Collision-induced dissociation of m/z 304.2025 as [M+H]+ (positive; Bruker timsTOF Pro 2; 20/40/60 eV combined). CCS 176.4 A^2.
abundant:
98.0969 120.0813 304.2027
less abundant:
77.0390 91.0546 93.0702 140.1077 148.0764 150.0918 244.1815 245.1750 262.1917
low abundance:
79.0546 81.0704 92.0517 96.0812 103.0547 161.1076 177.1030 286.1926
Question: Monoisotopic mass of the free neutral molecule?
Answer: 303.1947
Question: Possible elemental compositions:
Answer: C17H25N3O2 (+1.8 ppm), C14H26FN3O3 (-2.0 ppm), C12H26ClN7 (+4.6 ppm); 10 CHNOPSFCl formulas within 10 ppm
Question: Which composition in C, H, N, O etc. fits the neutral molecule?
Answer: C17H25N3O2
Question: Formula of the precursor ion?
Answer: C17H26N3O2+
Question: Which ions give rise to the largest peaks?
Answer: 262.1917 C15H24N3O+, 244.1815 C15H22N3+, 140.1077 C8H14NO+, 120.0813 C8H10N+, 98.0969 C6H12N+
Question: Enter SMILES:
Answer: c1nc(C(=O)NCC2CCCN(C(C)=O)C2)ccc1C(C)C
